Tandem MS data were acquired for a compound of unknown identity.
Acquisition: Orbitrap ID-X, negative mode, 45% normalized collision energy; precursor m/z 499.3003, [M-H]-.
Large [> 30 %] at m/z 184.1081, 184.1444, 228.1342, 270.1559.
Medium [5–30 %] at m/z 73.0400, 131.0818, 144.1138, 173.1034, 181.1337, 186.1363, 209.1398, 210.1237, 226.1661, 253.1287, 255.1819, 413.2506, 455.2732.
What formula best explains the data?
C21H40N8O6
Substructure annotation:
carboxylic acid; amide; alcohol; primary amine; guanidine; pyrrolidine
Give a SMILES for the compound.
CC(O)C(N)C(=O)NC(CCCCN)C(=O)N1CCCC1C(=O)NC(CCCN=C(N)N)C(=O)O
What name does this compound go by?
Tuftsin
